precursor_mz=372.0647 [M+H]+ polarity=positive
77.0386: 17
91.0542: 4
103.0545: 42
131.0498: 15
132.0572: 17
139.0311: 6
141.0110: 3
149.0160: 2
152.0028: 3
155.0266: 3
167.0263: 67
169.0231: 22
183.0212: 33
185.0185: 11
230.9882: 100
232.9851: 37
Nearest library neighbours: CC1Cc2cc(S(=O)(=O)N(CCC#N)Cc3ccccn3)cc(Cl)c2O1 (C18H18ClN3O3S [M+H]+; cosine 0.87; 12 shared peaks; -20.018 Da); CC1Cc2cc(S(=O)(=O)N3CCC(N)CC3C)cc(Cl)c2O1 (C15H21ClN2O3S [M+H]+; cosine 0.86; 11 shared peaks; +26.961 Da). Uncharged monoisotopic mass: 371.0570. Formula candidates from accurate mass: C12H11ClF5N5O (+0.5 ppm), C14H17ClF3NO3S (+1.2 ppm), C10H19ClN5O4PS (-2.6 ppm), C15H7F6N5 (-8.5 ppm), C11H19FN3O4PS2 (+9.6 ppm); 154 CHNOPSFCl formulas within 10 ppm. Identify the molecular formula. C14H17ClF3NO3S. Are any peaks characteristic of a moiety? 91.0542 = benzyl/tropylium; 77.0386 = phenyl. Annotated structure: CCC(CC(F)(F)F)NS(=O)(=O)c1cc(Cl)c2c(c1)CC(C)O2. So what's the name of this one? 7-chloro-2-methyl-N-(1,1,1-trifluoropentan-3-yl)-2,3-dihydro-1-benzofuran-5-sulfonamide. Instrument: Bruker timsTOF Pro 2. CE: stepped 20/40/60 eV. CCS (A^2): 175.4.
